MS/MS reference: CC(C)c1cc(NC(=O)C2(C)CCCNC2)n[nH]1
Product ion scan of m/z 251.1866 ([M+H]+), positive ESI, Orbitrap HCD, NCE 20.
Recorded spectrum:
mz,intensity
98.0961,27
126.0917,16
126.1021,100
138.1023,17
233.1762,2
251.1867,74
